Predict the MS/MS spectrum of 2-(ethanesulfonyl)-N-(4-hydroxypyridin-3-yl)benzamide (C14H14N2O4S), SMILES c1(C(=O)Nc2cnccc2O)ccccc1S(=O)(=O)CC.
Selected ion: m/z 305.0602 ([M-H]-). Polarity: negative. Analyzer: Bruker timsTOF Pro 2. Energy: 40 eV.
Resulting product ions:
93.001 4
103.055 6
108.033 16
109.040 100
135.020 39
141.002 3
195.012 16
208.064 3
213.068 2
Collision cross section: 165.9
